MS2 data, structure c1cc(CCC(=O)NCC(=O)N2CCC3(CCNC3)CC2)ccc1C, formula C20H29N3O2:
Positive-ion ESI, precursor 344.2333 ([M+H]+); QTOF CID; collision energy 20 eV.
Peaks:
141.1393=100% C8H17N2+
147.0811=2% C10H11O+
176.1072=2% C11H14NO+
198.1607=8% C10H20N3O+
204.1025=7% C12H14NO2+
344.2337=57% C20H30N3O2+
CCS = 174.2
